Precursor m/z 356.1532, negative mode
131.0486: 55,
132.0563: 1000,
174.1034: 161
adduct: [M+Cl]-
candidate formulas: C10H21F2N9O (+0.3 ppm), C20H23N3O (-1.0 ppm), C13H20FN9 (+3.8 ppm); 8 CHNOPSFCl formulas within 5 ppm
formula: C20H23N3O
rdbe: 11
smiles: C=CCc1cccc(CNc2nc3ccccc3n2CCC)c1O
instrument: Orbitrap ID-X
collision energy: NCE 60%
